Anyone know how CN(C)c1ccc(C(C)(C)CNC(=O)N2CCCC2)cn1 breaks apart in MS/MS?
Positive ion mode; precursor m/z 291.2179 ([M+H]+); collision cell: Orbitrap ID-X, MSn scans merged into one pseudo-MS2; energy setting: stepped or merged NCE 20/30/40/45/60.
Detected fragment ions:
strong (>30%): 98.0601 149.1074 177.1388 220.1447 291.2186
medium (5-30%): 55.0542 72.0808 123.0917 133.0886 135.0917 162.1152 163.1231 164.1309 169.1338
weak (<5%): 56.0131 134.0964
